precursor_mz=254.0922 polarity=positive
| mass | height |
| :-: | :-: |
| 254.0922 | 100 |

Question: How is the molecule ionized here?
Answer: [M+H]+
Question: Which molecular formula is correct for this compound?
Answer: C14H11N3O2
Question: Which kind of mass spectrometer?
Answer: Orbitrap ID-X
Question: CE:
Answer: 20% (normalized)
